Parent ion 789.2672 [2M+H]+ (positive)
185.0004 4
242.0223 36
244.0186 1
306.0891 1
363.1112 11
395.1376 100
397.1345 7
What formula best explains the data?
C19H23ClN2O5
State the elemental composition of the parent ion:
C38H47Cl2N4O10+
Product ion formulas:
395.1376 C19H24ClN2O5+; 363.1112 C18H20ClN2O4+; 242.0223 C10H9ClNO4+; 185.0004 C8H6ClO3+
Structure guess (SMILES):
COc1cc(C(=O)N2CC3CC4CC3C2C4OC)cc(Cl)c1OCC(N)=O
Proposed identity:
2-(2-chloro-6-methoxy-4-{2-methoxy-4-azatricyclo[4.2.1.0,3,7]nonane-4-carbonyl}phenoxy)acetamide
Instrument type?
Bruker timsTOF Pro 2
CE:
stepped 20/40/60 eV
Collision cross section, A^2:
262.1
